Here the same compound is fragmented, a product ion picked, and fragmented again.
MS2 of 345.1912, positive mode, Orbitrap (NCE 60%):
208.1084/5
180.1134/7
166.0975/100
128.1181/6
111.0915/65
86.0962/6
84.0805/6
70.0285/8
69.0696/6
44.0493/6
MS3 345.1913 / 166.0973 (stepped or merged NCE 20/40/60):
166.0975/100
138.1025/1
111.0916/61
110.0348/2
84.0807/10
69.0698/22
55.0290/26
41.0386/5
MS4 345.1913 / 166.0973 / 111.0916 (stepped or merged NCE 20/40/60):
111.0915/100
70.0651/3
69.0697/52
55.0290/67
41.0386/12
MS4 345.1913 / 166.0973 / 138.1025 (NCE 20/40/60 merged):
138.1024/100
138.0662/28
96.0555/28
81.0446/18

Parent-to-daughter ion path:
C18H25N4O3+, minus C10H13NO2 gives C8H12N3O+, minus C2HNO gives C6H11N2+
C18H25N4O3+, minus C10H13NO2 gives C8H12N3O+, minus CO gives C7H12N3+
1. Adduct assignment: [M+H]+
2. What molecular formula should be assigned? C18H24N4O3
3. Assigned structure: CCOc1ccc(NC(=O)C2CC(=O)NC(N3CCCCC3)=N2)cc1
